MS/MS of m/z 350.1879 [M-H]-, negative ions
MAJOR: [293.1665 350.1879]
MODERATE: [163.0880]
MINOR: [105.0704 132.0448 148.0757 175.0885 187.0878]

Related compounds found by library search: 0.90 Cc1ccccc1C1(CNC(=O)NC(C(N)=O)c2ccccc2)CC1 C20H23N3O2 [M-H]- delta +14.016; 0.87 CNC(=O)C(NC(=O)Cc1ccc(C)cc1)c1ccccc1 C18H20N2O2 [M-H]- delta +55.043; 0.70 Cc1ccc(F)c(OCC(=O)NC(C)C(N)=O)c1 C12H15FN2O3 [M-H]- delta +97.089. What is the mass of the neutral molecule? 351.1947. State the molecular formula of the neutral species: C21H25N3O2. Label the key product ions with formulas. 293.1665 C19H21N2O-, 163.0880 C9H11N2O-. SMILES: CNC(=O)C(NC(=O)CN1CCC(c2ccccc2)C1)c1ccccc1. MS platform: Bruker timsTOF Pro 2. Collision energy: stepped 20/40/60 eV. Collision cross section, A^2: 191.3.
